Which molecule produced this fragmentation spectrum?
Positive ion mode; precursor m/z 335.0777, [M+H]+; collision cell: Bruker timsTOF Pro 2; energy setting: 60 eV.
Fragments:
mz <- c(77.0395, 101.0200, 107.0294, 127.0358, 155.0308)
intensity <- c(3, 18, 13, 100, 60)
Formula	C15H12F2N4OS
Smiles	Cc1cc(F)c(C(=O)Nc2nc(-c3cnn(C)c3)cs2)cc1F
